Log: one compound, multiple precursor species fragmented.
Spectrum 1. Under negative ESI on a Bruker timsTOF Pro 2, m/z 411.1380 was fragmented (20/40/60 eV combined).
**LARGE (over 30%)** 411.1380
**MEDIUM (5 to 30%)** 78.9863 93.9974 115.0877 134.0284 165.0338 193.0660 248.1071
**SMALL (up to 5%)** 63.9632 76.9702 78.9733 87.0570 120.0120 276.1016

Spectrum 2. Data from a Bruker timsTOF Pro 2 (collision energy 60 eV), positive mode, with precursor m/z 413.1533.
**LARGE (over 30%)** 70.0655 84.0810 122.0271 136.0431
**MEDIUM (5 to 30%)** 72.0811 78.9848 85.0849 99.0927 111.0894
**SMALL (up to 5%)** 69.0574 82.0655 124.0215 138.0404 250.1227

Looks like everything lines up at 412.1453 from 411.1380 as [M-H]-, 412.1460 from 413.1533 as [M+H]+ neutral.
FORMULA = C14H28N4O6S2
FRAGMENTS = from the [M-H]- precursor, 248.1071 C9H18N3O3S-, 134.0284 C4H8NO2S-, 115.0877 C5H11N2O-, 93.9974 CH4NO2S-, 78.9863 CH3O2S-
SMILES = CS(=O)(=O)NC(C)C(=O)NC1CC(N(C)C(=O)C(C)(C)NS(C)(=O)=O)C1
